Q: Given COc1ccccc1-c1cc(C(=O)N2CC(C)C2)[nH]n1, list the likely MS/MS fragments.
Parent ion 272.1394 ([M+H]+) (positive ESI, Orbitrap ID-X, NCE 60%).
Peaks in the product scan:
72.081 5
91.054 19
102.046 32
115.054 64
116.050 7
118.042 4
118.065 4
130.041 100
133.065 28
134.036 5
145.065 9
146.060 6
158.048 4
201.066 7
